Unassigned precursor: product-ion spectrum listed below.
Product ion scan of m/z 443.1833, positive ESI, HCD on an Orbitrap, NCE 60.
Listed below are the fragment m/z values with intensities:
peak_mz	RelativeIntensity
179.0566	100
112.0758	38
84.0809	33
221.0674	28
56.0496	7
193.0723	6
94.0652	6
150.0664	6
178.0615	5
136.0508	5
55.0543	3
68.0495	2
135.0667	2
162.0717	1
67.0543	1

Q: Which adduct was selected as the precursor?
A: [M+H]+
Q: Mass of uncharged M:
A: 442.1765
Q: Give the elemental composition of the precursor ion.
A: C21H24FN6O4+
Q: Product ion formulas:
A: 179.0566 C7H7N4O2+; 112.0758 C6H10NO+; 84.0809 C5H10N+
Q: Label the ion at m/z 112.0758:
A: C6H10NO+
Q: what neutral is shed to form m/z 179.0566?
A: C14H17FN2O2
Q: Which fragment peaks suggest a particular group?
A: 84.0809 = tetrahydropyridinium (piperidine type)
Q: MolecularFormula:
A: C21H23FN6O4
Q: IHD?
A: 13
Q: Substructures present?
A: amide; benzene ring; piperidine; imidazole; pyrimidine; aryl fluoride
Q: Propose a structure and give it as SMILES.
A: Cn1c(=O)[nH]c(=O)c2[nH]c(CCC(=O)N3CCC(C(=O)Nc4cccc(F)c4)CC3)nc21
